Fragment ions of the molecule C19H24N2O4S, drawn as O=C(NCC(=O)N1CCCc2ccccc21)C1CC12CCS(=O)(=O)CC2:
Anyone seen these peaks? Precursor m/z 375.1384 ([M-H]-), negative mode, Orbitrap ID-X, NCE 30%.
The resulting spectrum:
x: 63.9620; height: 46 / x: 64.9698; height: 31 / x: 98.0244; height: 5 / x: 107.0500; height: 6 / x: 132.0816; height: 16 / x: 178.0872; height: 39 / x: 189.1032; height: 6 / x: 242.0494; height: 100 / x: 256.1094; height: 7 / x: 257.1124; height: 22 / x: 285.1442; height: 4 / x: 295.1451; height: 7 / x: 329.1340; height: 7 / x: 339.1359; height: 14 / x: 375.1395; height: 17
